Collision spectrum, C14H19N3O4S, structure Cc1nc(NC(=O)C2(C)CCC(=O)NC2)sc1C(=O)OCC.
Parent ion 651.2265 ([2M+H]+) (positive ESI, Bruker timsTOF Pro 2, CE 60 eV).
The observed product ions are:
Dominant: 112.0759 [C6H10NO+] 297.0906 [C13H17N2O4S+]. Intermediate: 159.0225 [C5H7N2O2S+] 241.0633 [C10H13N2O3S+] 255.0781.
